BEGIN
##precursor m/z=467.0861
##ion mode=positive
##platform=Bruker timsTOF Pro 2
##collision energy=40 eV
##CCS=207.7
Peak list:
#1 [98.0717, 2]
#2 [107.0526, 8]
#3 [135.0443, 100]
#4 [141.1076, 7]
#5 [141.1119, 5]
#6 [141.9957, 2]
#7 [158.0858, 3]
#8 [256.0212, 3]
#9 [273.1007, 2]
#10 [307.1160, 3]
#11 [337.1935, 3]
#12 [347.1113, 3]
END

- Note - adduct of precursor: [M+Na]+
- So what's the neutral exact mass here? 444.0967
- Possible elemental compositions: C19H19F3N2O5S (+0.5 ppm), C12H14ClF5N10O (+1.8 ppm), C27H21ClO2S (+4.1 ppm), C17H25Cl2F2N2O3P (+4.7 ppm), C22H13F5N4O (-9.2 ppm); 346 CHNOPSFCl formulas within 10 ppm
- Elemental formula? C19H19F3N2O5S
- Diagnostic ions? 135.0443 = methylenedioxybenzyl or methoxybenzoyl
- Output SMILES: COc1cccc(C(=O)N2CCN(S(=O)(=O)c3ccc(OC(F)(F)F)cc3)CC2)c1
